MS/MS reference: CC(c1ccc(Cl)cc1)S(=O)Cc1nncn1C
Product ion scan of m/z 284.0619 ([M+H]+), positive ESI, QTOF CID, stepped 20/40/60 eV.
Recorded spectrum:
strong (>30%): 97.063 103.055 [C8H7+] 139.032 146.039 [C4H8N3OS+]
medium (5-30%): 77.039 [C6H5+] 128.029
